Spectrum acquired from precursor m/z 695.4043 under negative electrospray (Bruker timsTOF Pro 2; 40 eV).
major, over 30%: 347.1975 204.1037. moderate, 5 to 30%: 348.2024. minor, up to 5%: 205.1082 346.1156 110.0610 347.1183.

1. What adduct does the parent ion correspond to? [2M-H]-
2. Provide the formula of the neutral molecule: C19H28N2O4
3. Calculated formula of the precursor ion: C38H55N4O8-
4. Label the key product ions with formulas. 347.1975 C19H27N2O4-; 204.1037 C12H14NO2-
5. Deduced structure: CCC(C)(CNC(=O)N1CCC(c2ccccc2C(=O)O)CC1)OC
